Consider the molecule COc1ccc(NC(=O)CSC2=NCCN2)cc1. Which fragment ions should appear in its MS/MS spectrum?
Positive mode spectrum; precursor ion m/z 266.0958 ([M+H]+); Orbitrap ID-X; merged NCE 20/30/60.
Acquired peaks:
44.0493:16[C2H6N+] 56.0491:9[C3H6N+] 86.0054:7[C3H4NS+] 88.0211:3[C3H6NS+] 104.0490:4[C7H6N+] 109.0643:4[C7H9O+] 115.0320:21[C4H7N2S+] 117.0479:5[C4H9N2S+] 121.0518:3[C7H7NO+] 122.0596:6[C7H8NO+] 133.0518:3[C8H7NO+] 134.0597:3[C8H8NO+] 136.0753:17[C8H10NO+] 143.0271:100[C5H7N2OS+] 149.0469:4[C8H7NO2+] 149.0706:16 164.0704:5[C9H10NO2+] 223.0535:55[C10H11N2O2S+] 249.0691:6[C12H13N2O2S+] 266.0957:61[C12H16N3O2S+]
